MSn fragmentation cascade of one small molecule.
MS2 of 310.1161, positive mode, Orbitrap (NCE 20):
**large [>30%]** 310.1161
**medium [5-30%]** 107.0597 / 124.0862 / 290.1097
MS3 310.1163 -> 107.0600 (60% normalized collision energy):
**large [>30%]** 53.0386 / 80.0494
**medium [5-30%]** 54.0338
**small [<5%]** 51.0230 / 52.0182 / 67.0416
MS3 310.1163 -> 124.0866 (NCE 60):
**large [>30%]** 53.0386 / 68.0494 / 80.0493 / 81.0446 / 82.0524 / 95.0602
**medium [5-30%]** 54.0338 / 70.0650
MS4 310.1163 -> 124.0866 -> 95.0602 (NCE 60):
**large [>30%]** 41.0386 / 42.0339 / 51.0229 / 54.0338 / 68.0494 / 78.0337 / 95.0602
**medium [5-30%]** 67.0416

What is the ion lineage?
C15H15F3N3O+ -(C9H8F3NO)-> C6H7N2+
C15H15F3N3O+ -(C9H5F3O)-> C6H10N3+ -(CH3N)-> C5H7N2+
- Precursor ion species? [M+H]+
- MolecularFormula: C15H14F3N3O
- Elucidated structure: O=C(Cc1cccc(C(F)(F)F)c1)N1CCc2nc[nH]c2C1
- Any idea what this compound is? 1-{1H,4H,5H,6H,7H-IMIDAZO[4,5-C]PYRIDIN-5-YL}-2-[3-(TRIFLUOROMETHYL)PHENYL]ETHAN-1-ONE
